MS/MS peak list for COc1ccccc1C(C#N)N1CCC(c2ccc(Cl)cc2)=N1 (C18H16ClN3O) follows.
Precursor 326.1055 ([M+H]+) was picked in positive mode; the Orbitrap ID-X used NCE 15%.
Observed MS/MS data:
146.061(1.00) "C9H8NO+";179.038(0.10);180.046(0.50);326.107(0.14) "C18H17ClN3O+"
